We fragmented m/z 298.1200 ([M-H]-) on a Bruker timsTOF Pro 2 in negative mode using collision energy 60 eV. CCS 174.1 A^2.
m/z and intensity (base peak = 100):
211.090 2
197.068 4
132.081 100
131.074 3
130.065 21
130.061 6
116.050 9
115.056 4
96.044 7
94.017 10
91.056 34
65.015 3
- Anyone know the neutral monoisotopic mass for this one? 299.1270
- Elemental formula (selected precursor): C16H16N3O3-
- What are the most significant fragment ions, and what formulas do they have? 132.081 C9H10N-, 131.074 C9H9N-, 130.065 C9H8N-, 116.050 C8H6N-, 115.056 C9H7-, 94.017 C4H2N2O-, 91.056 C7H7-
- How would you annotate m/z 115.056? C9H7-
- The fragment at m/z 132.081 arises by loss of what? C7H6N2O3
- Write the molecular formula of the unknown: C16H17N3O3
- Count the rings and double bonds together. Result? 10
- Detected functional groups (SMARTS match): carboxylic acid, amide, benzene ring, pyrazole
- Resolved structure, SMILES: CCn1cc(C(=O)Nc2ccc(C3CC3C(=O)O)cc2)cn1
